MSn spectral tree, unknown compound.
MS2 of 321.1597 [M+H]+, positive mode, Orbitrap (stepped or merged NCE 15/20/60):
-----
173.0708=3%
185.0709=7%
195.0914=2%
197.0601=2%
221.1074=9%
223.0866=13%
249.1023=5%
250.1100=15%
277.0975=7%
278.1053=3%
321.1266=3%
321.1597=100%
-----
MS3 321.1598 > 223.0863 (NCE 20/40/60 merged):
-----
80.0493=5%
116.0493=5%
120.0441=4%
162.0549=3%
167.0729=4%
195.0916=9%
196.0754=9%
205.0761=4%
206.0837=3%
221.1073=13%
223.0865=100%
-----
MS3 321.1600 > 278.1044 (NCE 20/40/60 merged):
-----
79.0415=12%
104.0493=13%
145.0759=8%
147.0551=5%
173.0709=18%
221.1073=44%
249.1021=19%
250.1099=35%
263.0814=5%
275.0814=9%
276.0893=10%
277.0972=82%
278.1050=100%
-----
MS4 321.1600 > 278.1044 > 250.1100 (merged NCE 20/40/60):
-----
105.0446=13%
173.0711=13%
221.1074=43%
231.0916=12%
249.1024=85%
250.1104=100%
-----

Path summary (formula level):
C20H21N2O2+ -(C6H10O)-> C14H11N2O+
C20H21N2O2+ -(C3H7)-> C17H14N2O2+ -(CO)-> C16H14N2O+
FORMULA: C20H20N2O2
NAME: 3-butyl-1-phenyl-4-hydroxy-2(1H)-4',6-bipyridin-2-one
SMILES: CCCCc1c(O)cc(-c2ccncc2)n(-c2ccccc2)c1=O
